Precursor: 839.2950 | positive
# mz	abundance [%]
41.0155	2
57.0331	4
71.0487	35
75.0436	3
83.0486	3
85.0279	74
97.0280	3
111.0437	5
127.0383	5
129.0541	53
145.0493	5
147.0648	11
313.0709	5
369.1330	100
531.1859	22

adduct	[M+H]+
formula	C39H50O20
fragments	369.1330 C21H21O6+, 129.0541 C6H9O3+, 85.0279 C4H5O2+
class	Flavonoid glycosides
np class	Shikimates and Phenylpropanoids; Flavonoids
name	Epimedin A
smiles	COc1ccc(-c2oc3c(CC=C(C)C)c(OC4OC(CO)C(O)C(O)C4O)cc(O)c3c(=O)c2OC2OC(C)C(O)C(O)C2OC2OC(CO)C(O)C(O)C2O)cc1
main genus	Epimedium
instrument	Orbitrap ID-X
collision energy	NCE 20%
